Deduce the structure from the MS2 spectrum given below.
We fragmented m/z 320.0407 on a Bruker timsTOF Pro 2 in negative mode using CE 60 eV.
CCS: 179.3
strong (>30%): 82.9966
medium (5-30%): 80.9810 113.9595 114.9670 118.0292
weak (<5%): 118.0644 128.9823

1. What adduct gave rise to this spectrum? [M-H]-
2. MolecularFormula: C15H15NO3S2
3. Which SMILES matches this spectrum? CSc1ccsc1C(=O)Nc1ccc(CCC(=O)O)cc1
